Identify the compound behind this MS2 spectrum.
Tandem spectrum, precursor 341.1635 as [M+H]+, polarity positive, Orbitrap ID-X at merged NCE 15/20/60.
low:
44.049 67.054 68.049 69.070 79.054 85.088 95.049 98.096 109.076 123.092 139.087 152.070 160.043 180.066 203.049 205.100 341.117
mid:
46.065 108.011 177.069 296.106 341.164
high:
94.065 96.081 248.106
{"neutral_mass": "340.1569", "fragments": "248.106 C9H18N3O3S+; 96.081 C6H10N+; 94.065 C6H8N+", "formula": "C15H24N4O3S", "rdbe": "6", "smiles": "CN(C)S(=O)(=O)N1CCC(CNC(=O)Nc2ccccc2)CC1"}
